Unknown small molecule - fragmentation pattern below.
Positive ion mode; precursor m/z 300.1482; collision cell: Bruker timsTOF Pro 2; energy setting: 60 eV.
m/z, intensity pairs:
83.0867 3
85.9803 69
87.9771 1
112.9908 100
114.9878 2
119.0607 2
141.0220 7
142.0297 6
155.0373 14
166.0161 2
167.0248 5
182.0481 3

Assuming [M+H]+, subtracting the adduct gives 300.1482 - 1.0073 = 299.1409 Da for the neutral.
Mass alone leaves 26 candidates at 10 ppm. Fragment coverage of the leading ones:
C12H21N5O2S -2.2 ppm, 92%
C14H22ClN3O2 +2.9 ppm, 92%
C13H22N3O3P +3.5 ppm, 93%
Same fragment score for C14H22ClN3O2 and C13H22N3O3P; reported formula C14H22ClN3O2 (error +2.9 ppm, RDBE 5).
Which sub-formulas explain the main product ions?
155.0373 C7H8ClN2+, loss of C7H15NO2
141.0220 C6H6ClN2+, loss of C8H17NO2
112.9908 C4H2ClN2+, loss of C10H21NO2
Suggested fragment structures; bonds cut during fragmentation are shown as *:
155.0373 *c1nc(C(C)C)ncc1Cl
112.9908 *c1ncc(Cl)c(*)n1
Formula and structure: C14H22ClN3O2; CC(C)c1ncc(Cl)c(C(=O)NC(CO)C(C)(C)C)n1
